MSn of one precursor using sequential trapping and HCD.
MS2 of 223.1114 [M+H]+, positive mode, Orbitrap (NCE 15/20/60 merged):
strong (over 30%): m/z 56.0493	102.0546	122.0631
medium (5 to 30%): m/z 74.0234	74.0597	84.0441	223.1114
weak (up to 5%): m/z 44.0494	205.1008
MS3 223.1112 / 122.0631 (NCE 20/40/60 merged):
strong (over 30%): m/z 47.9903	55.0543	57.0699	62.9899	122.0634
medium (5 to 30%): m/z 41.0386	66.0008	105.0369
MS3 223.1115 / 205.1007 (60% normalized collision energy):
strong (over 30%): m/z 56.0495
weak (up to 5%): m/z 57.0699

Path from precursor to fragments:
C8H19N2O3S+, minus C4H7NO2 gives C4H12NOS+
C8H19N2O3S+, minus H2O gives C8H17N2O2S+
What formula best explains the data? C8H18N2O3S. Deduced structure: CCCCS(=N)(=O)CCC(N)C(=O)O.
